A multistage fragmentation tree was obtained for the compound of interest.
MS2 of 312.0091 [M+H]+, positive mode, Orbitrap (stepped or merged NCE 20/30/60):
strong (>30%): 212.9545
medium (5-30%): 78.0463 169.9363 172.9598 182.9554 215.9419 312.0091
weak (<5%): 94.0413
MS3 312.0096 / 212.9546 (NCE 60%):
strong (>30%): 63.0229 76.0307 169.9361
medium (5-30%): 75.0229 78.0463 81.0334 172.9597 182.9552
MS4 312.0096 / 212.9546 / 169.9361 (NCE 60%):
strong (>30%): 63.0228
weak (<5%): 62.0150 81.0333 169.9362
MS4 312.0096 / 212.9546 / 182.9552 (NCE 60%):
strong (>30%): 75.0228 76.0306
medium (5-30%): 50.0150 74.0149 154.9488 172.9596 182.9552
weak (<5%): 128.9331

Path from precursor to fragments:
C10H11BrN5O2+, minus C2H5N5 gives C8H6BrO2+, minus C2H3O gives C6H3BrO+
Question: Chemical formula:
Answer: C10H10BrN5O2
Question: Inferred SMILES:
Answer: COc1ccc(Br)cc1C(=O)Nc1nnn(C)n1
